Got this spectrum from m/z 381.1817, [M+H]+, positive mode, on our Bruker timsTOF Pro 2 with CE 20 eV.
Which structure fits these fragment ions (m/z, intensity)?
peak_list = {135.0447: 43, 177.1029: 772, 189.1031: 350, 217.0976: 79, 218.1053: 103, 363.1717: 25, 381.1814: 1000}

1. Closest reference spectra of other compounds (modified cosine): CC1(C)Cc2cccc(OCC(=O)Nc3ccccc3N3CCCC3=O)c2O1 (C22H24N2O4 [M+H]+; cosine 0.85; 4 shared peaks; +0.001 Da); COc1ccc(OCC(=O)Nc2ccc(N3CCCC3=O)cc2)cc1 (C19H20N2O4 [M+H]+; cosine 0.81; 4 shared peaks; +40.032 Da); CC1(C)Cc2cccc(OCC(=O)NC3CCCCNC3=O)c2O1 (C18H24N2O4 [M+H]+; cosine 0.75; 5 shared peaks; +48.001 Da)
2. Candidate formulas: C22H24N2O4 (+2.1 ppm), C10H24F4N8OS (+3.8 ppm), C22H24F4O (-5.0 ppm), C23H25FN2S (+5.7 ppm); 84 CHNOPSFCl formulas within 10 ppm
3. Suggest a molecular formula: C22H24N2O4
4. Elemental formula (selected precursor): C22H25N2O4+
5. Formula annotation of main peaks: 218.1053 C12H14N2O2+; 217.0976 C12H13N2O2+; 189.1031 C11H13N2O+; 177.1029 C10H13N2O+; 135.0447 C8H7O2+
6. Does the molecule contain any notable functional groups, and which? amide, lactam, benzene ring
7. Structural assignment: CC1(C)Cc2cccc(OCC(=O)Nc3ccc(N4CCCC4=O)cc3)c2O1
